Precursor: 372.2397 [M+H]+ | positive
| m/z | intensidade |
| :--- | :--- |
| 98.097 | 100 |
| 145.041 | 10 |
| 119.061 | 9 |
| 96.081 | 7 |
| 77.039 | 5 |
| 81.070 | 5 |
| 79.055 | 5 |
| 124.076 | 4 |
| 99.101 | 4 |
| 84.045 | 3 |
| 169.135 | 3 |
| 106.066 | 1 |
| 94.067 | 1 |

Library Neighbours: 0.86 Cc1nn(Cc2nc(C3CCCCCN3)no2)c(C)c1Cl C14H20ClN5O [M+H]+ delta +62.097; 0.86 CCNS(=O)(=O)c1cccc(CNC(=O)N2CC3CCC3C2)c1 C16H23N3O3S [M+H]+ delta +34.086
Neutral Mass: 371.2321
Formula: C20H29N5O2
Precursor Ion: C20H30N5O2+
Smiles: CC(CNC(=O)N1CCC(CN(C)C)CC1)c1nc(-c2ccccc2)no1
Instrument: Bruker timsTOF Pro 2
Collision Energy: 60 eV
Ccs: 185.2
